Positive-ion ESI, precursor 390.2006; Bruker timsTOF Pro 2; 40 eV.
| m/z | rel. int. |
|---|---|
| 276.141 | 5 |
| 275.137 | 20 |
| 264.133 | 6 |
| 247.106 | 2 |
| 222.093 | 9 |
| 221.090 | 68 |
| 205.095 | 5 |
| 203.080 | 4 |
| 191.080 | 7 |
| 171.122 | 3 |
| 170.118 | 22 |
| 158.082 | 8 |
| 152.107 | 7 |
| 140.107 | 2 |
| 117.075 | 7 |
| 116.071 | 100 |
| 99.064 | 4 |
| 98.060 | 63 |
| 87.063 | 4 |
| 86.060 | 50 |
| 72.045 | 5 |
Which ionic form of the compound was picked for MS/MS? [M+H]+
Based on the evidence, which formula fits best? C18H26F3N3O3
Molecular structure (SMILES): C1OCCN(C(=O)CCOCC2CC2)C1c1c(C)nn(CC(F)(F)F)c1C
